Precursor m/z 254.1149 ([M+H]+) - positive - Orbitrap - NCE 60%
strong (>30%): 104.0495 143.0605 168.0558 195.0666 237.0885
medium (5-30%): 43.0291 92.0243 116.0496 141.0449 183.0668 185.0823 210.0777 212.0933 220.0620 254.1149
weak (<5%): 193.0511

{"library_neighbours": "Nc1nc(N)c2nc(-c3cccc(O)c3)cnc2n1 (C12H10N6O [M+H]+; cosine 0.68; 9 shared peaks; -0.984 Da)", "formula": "C12H11N7", "neutral_losses": "H3N (ammonia) to 237.0885", "name": "triamterene", "smiles": "c1(N)nc(N)nc2nc(N)c(-c3ccccc3)nc12"}
